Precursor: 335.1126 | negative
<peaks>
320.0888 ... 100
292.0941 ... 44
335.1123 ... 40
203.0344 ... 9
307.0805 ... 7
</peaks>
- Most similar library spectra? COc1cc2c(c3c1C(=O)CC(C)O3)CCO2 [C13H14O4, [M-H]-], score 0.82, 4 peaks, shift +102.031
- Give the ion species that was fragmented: [M-H]-
- Which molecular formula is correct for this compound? C17H20O7
- Assign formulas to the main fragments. 320.0888 C16H16O7-; 307.0805 C15H15O7-; 292.0941 C15H16O6-; 203.0344 C11H7O4-
- Connectivity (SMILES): COCCOCCc1c(C)c2cc(OC)c(O)c(C=O)c2oc1=O
- Instrument: Orbitrap ID-X
- Collision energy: NCE 30%
